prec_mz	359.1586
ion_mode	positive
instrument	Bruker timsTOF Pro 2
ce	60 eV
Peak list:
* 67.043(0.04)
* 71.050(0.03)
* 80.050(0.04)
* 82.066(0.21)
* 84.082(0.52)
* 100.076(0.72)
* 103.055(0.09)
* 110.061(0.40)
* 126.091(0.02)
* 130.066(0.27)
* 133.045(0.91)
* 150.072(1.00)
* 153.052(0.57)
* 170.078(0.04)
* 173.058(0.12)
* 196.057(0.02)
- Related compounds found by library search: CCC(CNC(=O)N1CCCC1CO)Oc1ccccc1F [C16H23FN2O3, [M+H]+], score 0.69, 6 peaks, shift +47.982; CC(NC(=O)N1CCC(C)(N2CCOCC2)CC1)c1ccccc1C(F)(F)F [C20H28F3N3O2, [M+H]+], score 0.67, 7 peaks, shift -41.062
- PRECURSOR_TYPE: [M+H]+
- Proposed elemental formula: C17H21F3N2O3
- Fingerprint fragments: 84.082 = tetrahydropyridinium (piperidine type)
- Translate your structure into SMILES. CC(=O)N1CCCC(O)(C(=O)NCCc2ccccc2C(F)(F)F)C1
